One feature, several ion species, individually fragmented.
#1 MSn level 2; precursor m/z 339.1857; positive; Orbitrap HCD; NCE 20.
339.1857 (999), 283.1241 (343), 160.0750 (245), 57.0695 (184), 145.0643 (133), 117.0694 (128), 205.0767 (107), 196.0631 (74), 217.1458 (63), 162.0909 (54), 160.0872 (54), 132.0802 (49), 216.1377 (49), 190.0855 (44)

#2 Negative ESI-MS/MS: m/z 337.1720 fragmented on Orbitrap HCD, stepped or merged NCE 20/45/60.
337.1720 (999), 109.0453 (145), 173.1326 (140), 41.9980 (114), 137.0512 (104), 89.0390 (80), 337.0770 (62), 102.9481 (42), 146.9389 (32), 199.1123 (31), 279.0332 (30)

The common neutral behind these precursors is 338.1784 from 339.1857 as [M+H]+, 338.1793 from 337.1720 as [M-H]-.
1. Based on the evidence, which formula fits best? C21H23FN2O
2. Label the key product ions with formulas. from the [M-H]- precursor, 199.1123 C14H15O-; 173.1326 C13H17-; 137.0512 C7H6FN2-; 89.0390 C7H5-; 41.9980 CNO-
3. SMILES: CC(C)(C)c1ccc(C2CC2C(=O)NN=Cc2cccc(F)c2)cc1
